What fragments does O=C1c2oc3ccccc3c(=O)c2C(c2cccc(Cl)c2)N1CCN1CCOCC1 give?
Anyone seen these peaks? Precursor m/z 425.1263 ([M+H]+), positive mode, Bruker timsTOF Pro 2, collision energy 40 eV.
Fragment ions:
> 425.128 61 <C23H22ClN2O4+>
> 338.058 1000 <C19H13ClNO3+>
> 310.064 127 <C18H13ClNO2+>
> 302.082 47 <C19H12NO3+>
> 295.022 61
> 269.037 34 <C16H10ClO2+>
> 234.069 37 <C13H13ClNO+>
> 226.050 78 <C13H8NO3+>
> 218.038 49 <C12H9ClNO+>
> 139.031 146
> 114.092 99 <C6H12NO+>
